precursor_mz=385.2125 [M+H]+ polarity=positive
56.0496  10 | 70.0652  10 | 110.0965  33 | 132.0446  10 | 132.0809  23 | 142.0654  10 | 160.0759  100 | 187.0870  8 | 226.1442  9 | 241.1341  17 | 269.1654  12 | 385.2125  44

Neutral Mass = 384.2049
Formula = C22H28N2O4
Precursor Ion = C22H29N2O4+
Diagnostic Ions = 70.0652 = pyrrolinium (proline/pyrrolidine immonium)
Smiles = c1cccc2c1C1(CCN3CC(CC)C(C(=COC)C(=O)OC)CC31)C(=O)N2
Main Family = Rubiaceae
Instrument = Orbitrap ID-X
Collision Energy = merged NCE 20/45/60
